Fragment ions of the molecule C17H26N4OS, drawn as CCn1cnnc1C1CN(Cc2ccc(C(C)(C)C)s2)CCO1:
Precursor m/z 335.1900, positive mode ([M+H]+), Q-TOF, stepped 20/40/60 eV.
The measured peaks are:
strong (>30%): 138.051 [C8H10S+] 153.074 [C9H13S+]
medium (5-30%): 119.086 123.027 [C7H7S+] 335.191 [C17H27N4OS+]
weak (<5%): 91.055 105.071 125.043 [C7H9S+] 195.125 [C9H15N4O+]
